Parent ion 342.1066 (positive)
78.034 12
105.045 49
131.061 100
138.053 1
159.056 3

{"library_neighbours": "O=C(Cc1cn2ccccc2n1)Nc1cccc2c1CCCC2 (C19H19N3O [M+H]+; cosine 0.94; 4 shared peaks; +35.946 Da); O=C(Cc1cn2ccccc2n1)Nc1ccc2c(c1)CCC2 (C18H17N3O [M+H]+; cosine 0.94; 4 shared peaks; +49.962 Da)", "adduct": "[M+H]+", "formula": "C15H14F3N3O3", "smiles": "O=C(O)C1CN(C(=O)Cc2cn3ccccc3n2)CC1C(F)(F)F", "instrument": "Bruker timsTOF Pro 2", "collision_energy": "60 eV", "ccs": "174.0"}
